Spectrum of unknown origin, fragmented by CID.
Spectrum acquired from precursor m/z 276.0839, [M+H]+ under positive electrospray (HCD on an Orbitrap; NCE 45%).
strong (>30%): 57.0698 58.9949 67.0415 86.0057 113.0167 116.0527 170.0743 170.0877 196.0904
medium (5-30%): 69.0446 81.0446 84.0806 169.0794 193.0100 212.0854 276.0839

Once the [M+H]+ adduct is accounted for, M = 276.0839 - 1.0073 = 275.0766 Da.
With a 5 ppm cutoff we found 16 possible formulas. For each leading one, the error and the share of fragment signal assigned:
C8H11F2N7S +0.6 ppm, 85%
C10H17N3O2S2 +1.5 ppm, 100%
C9H19ClFNO3S +2.9 ppm, 61%
C8H19FNO4PS +3.6 ppm, 75%
Peak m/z 196.0904 is consistent with C9H14N3S+, a subformula of C10H17N3O2S2 but not of C8H11F2N7S.
Assigned: C10H17N3O2S2; ppm error +1.5; rings + double bonds 4.
Proposed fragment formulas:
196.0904 C9H14N3S+, loss of CH4O2S
170.0743 C7H12N3S+, loss of C3H6O2S
169.0794 C8H13N2S+, loss of C2H5NO2S
86.0057 C3H4NS+, loss of C7H14N2O2S
58.9949 C2H3S+, loss of C8H15N3O2S
57.0698 C4H9+, loss of C6H9N3O2S2; butyl cation
Structural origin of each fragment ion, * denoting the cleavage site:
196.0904 *C1CN(c2nc(C(C)(C)C)ns2)C1
57.0698 *C(C)(C)C
Answer: C10H17N3O2S2, n1sc(N2CC(S(C)(=O)=O)C2)nc1C(C)(C)C
